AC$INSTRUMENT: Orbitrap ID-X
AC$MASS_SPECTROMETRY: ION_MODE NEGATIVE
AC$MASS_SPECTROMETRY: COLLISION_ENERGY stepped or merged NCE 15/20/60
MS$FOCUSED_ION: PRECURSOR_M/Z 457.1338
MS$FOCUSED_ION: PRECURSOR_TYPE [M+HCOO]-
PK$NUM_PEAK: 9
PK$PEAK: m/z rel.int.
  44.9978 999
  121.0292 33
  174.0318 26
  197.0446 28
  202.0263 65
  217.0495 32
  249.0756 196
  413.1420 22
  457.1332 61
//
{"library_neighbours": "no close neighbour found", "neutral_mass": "412.1369", "formula": "C19H24O10", "precursor_ion": "C20H25O12-", "fragments": "249.0756 C13H13O5-, 202.0263 C11H6O4-, 44.9978 CHO2-", "groups": "ester; alcohol; methoxy; glycoside; benzene ring; furan", "smiles": "COC(=O)CCc1cc2ccoc2c(OC)c1OC1OC(CO)C(O)C(O)C1O", "name": "Cnidioside B methyl ester"}
